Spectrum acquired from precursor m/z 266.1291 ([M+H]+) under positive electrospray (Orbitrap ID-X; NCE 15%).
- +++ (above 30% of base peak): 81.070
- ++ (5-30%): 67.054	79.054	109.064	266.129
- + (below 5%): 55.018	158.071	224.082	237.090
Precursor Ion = C16H16N3O+
Fragments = 81.070 C6H9+, 79.054 C6H7+, 67.054 C5H7+
Formula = C16H15N3O
Groups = benzene ring; indole
Smiles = c1cc(-c2noc(C3CC3C3CC3)n2)c2cc[nH]c2c1
